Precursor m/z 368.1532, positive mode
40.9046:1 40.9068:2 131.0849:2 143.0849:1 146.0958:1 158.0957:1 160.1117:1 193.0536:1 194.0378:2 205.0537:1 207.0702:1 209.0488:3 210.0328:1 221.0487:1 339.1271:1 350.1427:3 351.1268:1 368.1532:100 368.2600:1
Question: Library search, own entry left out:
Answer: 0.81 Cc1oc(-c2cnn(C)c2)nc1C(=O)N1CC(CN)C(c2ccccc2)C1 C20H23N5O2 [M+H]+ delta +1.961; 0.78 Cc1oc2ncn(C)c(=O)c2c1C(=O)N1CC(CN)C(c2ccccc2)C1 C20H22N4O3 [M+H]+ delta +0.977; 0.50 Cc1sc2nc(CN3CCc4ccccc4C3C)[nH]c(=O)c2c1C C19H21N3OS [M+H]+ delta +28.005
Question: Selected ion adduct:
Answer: [M+H]+
Question: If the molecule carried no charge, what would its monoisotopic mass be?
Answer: 367.1467
Question: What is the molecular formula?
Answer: C19H21N5OS
Question: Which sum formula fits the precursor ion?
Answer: C19H22N5OS+
Question: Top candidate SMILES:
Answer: Cn1cc(-c2nc(C(=O)N3CC(CN)C(c4ccccc4)C3)cs2)cn1
Question: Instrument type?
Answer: Orbitrap ID-X
Question: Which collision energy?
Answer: 15% (normalized)
